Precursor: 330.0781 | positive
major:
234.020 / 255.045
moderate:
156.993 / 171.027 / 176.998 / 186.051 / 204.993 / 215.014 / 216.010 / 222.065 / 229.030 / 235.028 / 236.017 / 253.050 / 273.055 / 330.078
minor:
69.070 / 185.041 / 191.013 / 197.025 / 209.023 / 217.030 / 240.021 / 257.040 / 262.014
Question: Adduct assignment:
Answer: [M+H-NH3]+
Question: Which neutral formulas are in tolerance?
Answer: C19H19ClO4 (+0.5 ppm), C15H17F3N2O2S (+3.1 ppm), C11H16FN6O4P (+5.5 ppm); 97 CHNOPSFCl formulas within 10 ppm
Question: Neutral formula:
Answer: C15H17F3N2O2S
Question: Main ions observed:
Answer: 273.055 C13H12F3OS+, 255.045 C13H10F3S+, 235.028 C9H8F3NOS+, 234.020 C9H7F3NOS+, 229.030 C11H8F3S+, 215.014 C10H6F3S+, 204.993 C8H4F3OS+, 186.051 C9H7F3N+
Question: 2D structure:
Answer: O=C(NCC(N)=O)c1cc(C(F)(F)F)ccc1SC1CCCC1
Question: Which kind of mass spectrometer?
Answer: Bruker timsTOF Pro 2
Question: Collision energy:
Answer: 20/40/60 eV combined
Question: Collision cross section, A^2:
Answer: 178.6
